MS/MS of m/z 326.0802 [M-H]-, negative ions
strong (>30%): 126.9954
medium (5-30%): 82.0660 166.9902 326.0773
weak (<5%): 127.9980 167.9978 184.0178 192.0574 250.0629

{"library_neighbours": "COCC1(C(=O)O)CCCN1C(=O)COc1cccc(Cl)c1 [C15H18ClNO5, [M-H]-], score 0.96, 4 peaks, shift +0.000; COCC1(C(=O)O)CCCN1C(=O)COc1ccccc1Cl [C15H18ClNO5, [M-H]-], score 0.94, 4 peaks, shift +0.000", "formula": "C15H18ClNO5", "fragments": "250.0629 C13H13ClNO2-, 166.9902 C8H4ClO2-, 126.9954 C6H4ClO-, 82.0660 C5H8N-", "smiles": "COCC1(C(=O)O)CCCN1C(=O)COc1ccc(Cl)cc1", "instrument": "Bruker timsTOF Pro 2", "collision_energy": "20 eV", "ccs": "175.5"}
